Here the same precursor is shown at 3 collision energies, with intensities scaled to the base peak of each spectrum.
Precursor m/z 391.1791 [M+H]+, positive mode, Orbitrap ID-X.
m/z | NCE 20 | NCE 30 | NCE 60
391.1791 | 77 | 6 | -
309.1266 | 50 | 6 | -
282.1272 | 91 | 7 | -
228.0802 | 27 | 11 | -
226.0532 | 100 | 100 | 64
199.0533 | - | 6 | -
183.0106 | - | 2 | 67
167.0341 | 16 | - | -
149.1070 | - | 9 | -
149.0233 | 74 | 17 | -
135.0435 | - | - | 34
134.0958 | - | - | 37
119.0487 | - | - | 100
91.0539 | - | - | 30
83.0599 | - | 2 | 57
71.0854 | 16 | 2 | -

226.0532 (C10H12NO3S+) dominates at low energy and 119.0487 (C8H7O+) at high energy.
Q: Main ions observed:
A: 309.1266 C15H21N2O3S+, 226.0532 C10H12NO3S+, 183.0106 C8H7O3S+, 134.0958 C9H12N+, 119.0487 C8H7O+, 91.0539 C7H7+, 83.0599 C4H7N2+, 71.0854 C5H11+
Q: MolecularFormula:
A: C19H26N4O3S
Q: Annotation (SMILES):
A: CCNS(=O)(=O)c1ccc(C)c(C(=O)N2CCCCC2c2ccnn2C)c1
